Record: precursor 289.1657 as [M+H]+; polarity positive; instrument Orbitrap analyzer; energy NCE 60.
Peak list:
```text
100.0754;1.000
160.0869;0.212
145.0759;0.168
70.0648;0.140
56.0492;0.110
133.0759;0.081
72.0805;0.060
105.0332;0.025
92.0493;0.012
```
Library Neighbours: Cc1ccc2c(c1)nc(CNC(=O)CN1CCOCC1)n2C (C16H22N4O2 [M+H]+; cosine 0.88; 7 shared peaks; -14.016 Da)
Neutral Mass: 288.1586
Formula: C15H20N4O2
Diagnostic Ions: 100.0754 = methylene-morpholinium
Smiles: Cn1c(CNC(=O)CN2CCOCC2)nc2ccccc21
